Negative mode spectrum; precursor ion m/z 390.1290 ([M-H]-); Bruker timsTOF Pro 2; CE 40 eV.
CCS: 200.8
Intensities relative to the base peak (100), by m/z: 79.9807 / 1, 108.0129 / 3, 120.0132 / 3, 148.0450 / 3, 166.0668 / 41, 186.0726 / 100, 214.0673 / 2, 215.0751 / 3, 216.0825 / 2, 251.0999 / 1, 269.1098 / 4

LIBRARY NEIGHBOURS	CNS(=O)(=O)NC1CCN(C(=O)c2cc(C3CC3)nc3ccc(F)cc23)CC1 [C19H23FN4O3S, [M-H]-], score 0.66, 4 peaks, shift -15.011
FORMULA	C19H22FN3O3S
FRAGMENTS	269.1098 C16H14FN2O-; 186.0726 C12H9FN-
GROUPS	amide; sulfonamide; benzene ring; pyridine; aryl fluoride
NAME	2-cyclopropyl-N-{[1-(ethanesulfonyl)azetidin-3-yl]methyl}-6-fluoroquinoline-4-carboxamide
SMILES	C1CC1c1cc(C(=O)NCC2CN(S(=O)(=O)CC)C2)c2cc(F)ccc2n1
